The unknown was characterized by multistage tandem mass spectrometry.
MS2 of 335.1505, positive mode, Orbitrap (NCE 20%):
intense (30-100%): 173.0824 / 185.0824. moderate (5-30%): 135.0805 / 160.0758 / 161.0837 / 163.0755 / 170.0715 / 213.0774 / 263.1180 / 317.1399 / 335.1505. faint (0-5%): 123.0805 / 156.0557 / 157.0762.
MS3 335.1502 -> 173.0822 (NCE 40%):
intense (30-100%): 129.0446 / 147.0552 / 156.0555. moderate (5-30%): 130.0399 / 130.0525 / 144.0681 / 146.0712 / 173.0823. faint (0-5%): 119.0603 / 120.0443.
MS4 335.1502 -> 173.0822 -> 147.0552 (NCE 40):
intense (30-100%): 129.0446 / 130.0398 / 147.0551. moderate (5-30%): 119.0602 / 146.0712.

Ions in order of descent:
C19H19N4O2+ -(C10H10O2)-> C9H9N4+
ADDUCT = [M+H]+
FORMULA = C19H18N4O2
SMILES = Cc1cc(C)cc(OCC(=O)NN=Cc2cnc3ccccc3n2)c1
